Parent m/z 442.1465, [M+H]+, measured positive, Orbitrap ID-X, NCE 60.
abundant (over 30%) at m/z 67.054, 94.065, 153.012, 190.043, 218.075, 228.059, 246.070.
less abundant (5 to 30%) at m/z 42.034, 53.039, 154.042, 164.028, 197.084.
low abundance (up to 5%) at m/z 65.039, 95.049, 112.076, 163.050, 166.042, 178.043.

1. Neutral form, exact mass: 441.1390
2. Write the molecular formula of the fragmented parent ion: C22H25ClN5OS+
3. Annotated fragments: 246.070 C12H12N3OS+; 94.065 C6H8N+; 67.054 C5H7+
4. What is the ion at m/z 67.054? C5H7+
5. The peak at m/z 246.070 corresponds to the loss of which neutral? C10H13ClN2
6. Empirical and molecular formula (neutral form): C22H24ClN5OS
7. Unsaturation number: 13
8. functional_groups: amide; aniline nitrogen; benzene ring; pyridine; piperidine; piperazine; thiazole
9. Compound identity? 1-(3-CHLOROPHENYL)-4-(1-{[1,3]THIAZOLO[5,4-B]PYRIDIN-2-YL}PIPERIDINE-3-CARBONYL)PIPERAZINE
10. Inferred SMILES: O=C(C1CCCN(c2nc3cccnc3s2)C1)N1CCN(c2cccc(Cl)c2)CC1
